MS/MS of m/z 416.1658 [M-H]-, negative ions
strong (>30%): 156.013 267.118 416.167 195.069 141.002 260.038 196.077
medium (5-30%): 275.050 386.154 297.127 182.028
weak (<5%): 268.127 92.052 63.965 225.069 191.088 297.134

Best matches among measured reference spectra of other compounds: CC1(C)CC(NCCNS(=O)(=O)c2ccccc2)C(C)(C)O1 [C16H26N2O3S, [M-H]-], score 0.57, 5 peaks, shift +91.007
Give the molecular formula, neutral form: C21H27N3O4S
Which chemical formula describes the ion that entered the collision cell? C21H26N3O4S-
Known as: 3-{[4-(1-hydroxybutan-2-yl)piperazin-1-yl]sulfonyl}-N-phenylbenzamide
Connectivity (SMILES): CCC(CO)N1CCN(S(=O)(=O)c2cccc(C(=O)Nc3ccccc3)c2)CC1
MS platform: Bruker timsTOF Pro 2
Which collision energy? 40 eV
Collision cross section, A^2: 196.6
